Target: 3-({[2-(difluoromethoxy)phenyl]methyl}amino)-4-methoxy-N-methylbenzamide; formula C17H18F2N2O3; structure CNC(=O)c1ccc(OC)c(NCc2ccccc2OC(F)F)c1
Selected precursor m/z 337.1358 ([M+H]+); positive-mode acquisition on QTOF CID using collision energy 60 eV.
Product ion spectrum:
#m/z,norm. int. %,annotation
77.0388,26,C6H5+
79.0543,13,C6H7+
83.0294,18,
103.0180,18,C7H3O+
107.0492,27,C7H7O+
108.0468,10,
109.0451,100,C7H6F+
